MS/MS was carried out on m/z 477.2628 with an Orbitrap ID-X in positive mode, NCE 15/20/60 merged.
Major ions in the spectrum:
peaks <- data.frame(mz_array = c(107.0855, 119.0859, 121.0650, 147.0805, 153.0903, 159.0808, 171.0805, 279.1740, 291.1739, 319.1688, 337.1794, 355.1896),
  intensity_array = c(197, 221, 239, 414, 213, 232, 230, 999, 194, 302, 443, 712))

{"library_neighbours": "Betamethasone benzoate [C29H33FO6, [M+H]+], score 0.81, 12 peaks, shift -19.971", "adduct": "[M+H]+", "neutral_mass": "476.2574", "candidate_formulas": "C27H37FO6 (-4.0 ppm), C23H33F5N4O (-4.1 ppm), C26H32N6O3 (+4.1 ppm), C18H39F2N4O6P (-4.2 ppm), C18H42ClFN6OS2 (+4.4 ppm); 85 CHNOPSFCl formulas within 5 ppm", "formula": "C27H37FO6", "precursor_ion": "C27H38FO6+", "rdbe": "9", "class": "Steroids and steroid derivatives / Hydroxysteroids", "smiles": "CCCCC(=O)OC1(C(=O)CO)C(C)CC2C3CCC4=CC(=O)C=CC4(C)C3(F)C(O)CC21C", "name": "Betamethasone valerate"}
